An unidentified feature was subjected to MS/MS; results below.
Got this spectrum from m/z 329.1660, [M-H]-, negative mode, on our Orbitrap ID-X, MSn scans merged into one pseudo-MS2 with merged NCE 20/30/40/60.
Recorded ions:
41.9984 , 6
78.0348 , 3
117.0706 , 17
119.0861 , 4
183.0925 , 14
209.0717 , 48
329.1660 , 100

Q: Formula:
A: C22H22N2O
Q: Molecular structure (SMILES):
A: CCC(C(=O)Nc1ccc(Cc2ccncc2)cc1)c1ccccc1
